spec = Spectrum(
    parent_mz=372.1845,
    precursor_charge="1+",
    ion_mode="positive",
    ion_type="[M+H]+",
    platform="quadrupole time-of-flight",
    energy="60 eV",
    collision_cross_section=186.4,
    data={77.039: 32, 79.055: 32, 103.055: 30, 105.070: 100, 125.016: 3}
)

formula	C21H26ClN3O
groups	amide, secondary amine, tertiary amine, benzene ring, piperidine, aryl chloride
smiles	NC(=O)C1CCCN(Cc2cccc(CNCc3ccccc3Cl)c2)C1
name	1-{[3-({[(2-chlorophenyl)methyl]amino}methyl)phenyl]methyl}piperidine-3-carboxamide
